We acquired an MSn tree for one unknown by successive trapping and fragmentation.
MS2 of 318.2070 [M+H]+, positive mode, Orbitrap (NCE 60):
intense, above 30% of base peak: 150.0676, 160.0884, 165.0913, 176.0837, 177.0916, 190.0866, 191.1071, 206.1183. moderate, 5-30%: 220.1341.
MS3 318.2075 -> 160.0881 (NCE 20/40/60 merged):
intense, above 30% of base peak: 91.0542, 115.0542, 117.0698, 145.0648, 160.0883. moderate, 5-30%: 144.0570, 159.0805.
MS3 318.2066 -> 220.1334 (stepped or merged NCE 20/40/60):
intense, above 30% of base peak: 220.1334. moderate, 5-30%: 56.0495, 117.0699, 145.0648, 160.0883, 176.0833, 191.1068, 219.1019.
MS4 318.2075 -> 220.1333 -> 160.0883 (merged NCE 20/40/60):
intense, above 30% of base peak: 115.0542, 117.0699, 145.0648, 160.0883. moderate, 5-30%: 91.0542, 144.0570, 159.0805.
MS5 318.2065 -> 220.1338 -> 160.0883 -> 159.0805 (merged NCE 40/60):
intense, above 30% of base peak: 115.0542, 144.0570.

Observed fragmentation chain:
C19H28NO3+ -(C8H16NO2)-> C11H12O+
C19H28NO3+ -(C6H10O)-> C13H18NO2+ -(C2H6NO)-> C11H12O+ -(H)-> C11H11O+
FORMULA: C19H27NO3
CLASS: Organoheterocyclic compounds / Tetrahydroisoquinolines
SMILES: COc1cc2c(cc1OC)C1CC(=O)C(CC(C)C)CN1CC2
